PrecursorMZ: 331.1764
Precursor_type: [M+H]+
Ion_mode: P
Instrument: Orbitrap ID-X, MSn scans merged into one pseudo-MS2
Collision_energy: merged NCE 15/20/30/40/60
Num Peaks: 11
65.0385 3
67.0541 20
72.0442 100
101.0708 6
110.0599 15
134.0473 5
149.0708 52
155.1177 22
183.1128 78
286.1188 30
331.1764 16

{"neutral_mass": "330.1692", "candidate_formulas": "C17H22N4O3 (-0.2 ppm), C10H19FN10O2 (+4.5 ppm), C14H28F2O4S (+4.5 ppm); 20 CHNOPSFCl formulas within 5 ppm", "formula": "C17H22N4O3", "rdbe": "9", "smiles": "CN(C)C(=O)N1CCC(C(=O)N(C)c2nc3ccccc3o2)CC1"}
